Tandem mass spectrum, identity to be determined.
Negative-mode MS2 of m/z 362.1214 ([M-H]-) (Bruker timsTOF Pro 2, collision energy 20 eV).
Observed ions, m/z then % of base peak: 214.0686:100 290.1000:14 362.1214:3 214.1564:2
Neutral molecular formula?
C19H19F2NO4
Deduced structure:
COc1ccc(CC(=O)N(CCC(=O)O)Cc2ccc(F)c(F)c2)cc1
